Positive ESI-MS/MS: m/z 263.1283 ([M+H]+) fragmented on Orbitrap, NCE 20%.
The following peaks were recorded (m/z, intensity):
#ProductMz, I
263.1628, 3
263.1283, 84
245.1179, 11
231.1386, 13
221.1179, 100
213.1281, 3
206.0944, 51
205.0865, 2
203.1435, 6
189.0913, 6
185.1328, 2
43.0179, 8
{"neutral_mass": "262.1205", "precursor_ion": "C15H19O4+", "fragments": "245.1179 C15H17O3+; 231.1386 C15H19O2+; 221.1179 C13H17O3+; 213.1281 C15H17O+; 206.0944 C12H14O3+; 203.1435 C14H19O+; 189.0913 C12H13O2+; 43.0179 C2H3O+", "neutral_losses": "H2O (water) to 245.1179, C3H6O2 (C3H6O2 (methyl acetate or propionic acid)) to 189.0913", "formula": "C15H18O4", "rdbe": "7", "class": "Benzopyrans / 1-benzopyrans", "groups": "ketone; methoxy; benzene ring", "smiles": "COc1cc(C(C)=O)c(OC)c2c1OC(C)(C)C=C2"}
